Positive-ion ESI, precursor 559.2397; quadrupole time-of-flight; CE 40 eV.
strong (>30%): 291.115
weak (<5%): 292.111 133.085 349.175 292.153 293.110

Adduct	[2M+Na]+
Formula	C13H20N2O2S
Rdbe	5
